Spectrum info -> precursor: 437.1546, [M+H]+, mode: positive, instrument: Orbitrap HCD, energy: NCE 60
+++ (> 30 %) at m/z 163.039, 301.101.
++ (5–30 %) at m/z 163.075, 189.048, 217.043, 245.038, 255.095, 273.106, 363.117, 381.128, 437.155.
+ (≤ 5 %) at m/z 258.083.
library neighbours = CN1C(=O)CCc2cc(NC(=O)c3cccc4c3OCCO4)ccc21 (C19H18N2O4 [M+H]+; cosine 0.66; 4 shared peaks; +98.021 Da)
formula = C24H24N2O4S
fragments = 381.128 C21H21N2O3S+; 273.106 C15H17N2OS+; 245.038 C12H9N2O2S+; 217.043 C11H9N2OS+; 163.039 C9H7O3+
smiles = CCc1c2c(nc3sc(C(=O)c4ccc5c(c4)OCCO5)c(N)c13)CC(C)(C)CC2=O
